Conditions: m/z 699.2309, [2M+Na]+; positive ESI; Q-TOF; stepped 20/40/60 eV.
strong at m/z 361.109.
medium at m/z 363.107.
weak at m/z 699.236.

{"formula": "C18H18N4OS", "fragments": "361.109 C18H18N4NaOS+"}
